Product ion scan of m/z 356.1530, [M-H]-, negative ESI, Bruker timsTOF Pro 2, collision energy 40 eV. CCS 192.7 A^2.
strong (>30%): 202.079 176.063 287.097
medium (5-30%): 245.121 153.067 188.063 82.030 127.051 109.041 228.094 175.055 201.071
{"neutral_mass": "357.1601", "precursor_ion": "C18H19FN5O2-", "fragments": "287.097 C14H12FN4O2-; 245.121 C13H14FN4-; 202.079 C11H9FN3-; 188.063 C10H7FN3-; 176.063 C9H7FN3-; 153.067 C7H9N2O2-; 127.051 C5H7N2O2-; 82.030 C4H4NO-", "formula": "C18H20FN5O2", "rdbe": "11", "groups": "amide, lactam, aniline nitrogen, benzene ring, piperazine, pyrazole, aryl fluoride", "smiles": "O=C1CCC(C(=O)N2CCN(c3cc(-c4ccccc4F)n[nH]3)CC2)N1"}
